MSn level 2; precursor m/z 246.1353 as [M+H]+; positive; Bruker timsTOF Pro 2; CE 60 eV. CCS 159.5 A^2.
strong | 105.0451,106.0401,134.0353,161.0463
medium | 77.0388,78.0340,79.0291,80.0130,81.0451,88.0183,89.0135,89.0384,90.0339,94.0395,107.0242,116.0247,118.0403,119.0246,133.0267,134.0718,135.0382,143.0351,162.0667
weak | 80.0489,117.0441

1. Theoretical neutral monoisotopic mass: 245.1277
2. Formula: C12H15N5O
3. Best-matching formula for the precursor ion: C12H16N5O+
4. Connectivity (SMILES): CCn1cc(-c2n[nH]cc2C(=O)NC2CC2)cn1
